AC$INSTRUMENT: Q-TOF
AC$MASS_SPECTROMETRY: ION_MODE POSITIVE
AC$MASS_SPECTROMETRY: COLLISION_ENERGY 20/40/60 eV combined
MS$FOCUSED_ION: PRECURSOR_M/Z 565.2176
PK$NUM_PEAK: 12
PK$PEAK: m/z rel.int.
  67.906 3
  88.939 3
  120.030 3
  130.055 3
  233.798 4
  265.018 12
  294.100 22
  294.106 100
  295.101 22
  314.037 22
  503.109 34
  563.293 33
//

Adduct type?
[2M+Na]+
Formula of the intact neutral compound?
C12H15F2N3O2
Predicted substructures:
amide, pyrazole
Structural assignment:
O=C(NCc1cc2n(n1)CCCO2)C1CC1C(F)F
Name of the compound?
(1S,2S)-2-(difluoromethyl)-N-({5H,6H,7H-pyrazolo[3,2-b][1,3]oxazin-2-yl}methyl)cyclopropane-1-carboxamide
